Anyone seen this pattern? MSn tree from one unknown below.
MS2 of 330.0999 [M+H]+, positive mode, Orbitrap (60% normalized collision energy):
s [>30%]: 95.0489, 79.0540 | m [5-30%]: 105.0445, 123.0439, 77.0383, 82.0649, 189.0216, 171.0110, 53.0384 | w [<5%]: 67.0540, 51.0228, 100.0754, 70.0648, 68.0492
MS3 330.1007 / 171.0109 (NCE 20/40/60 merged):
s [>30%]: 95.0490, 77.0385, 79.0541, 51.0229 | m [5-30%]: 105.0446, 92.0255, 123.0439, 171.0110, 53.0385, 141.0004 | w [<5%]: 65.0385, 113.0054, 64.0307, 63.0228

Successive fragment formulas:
C14H20NO6S+, minus C7H13NO3 gives C7H7O3S+
{"formula": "C14H19NO6S", "smiles": "COc1ccccc1S(=O)(=O)N1CCC(OCC(=O)O)CC1"}
